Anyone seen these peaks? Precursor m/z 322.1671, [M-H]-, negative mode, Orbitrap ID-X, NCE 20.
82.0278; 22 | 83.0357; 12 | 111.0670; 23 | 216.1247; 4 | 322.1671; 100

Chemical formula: C18H21N5O. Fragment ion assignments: 83.0357 C2H3N4-, 82.0278 C2H2N4-. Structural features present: aniline nitrogen; benzene ring. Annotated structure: n1cnc(NCc2ccc(NCc3ccc(OCC)cc3)cc2)[nH]1.
